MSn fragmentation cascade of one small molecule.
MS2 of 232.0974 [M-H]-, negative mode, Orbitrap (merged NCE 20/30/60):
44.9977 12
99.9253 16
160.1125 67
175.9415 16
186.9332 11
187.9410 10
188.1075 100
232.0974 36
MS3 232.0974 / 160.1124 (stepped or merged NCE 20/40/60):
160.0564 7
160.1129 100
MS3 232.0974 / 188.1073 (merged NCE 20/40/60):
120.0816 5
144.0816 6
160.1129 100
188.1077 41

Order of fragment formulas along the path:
C13H14NO3-, minus C2O3 gives C11H14N-
C13H14NO3-, minus CO2 gives C12H14NO-
- Give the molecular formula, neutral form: C13H15NO3
- Enter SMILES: Cc1ccc(N2CCC(C(=O)O)C2=O)cc1C
- Identify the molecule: 1-(3,4-dimethylphenyl)-2-oxopyrrolidine-3-carboxylic acid
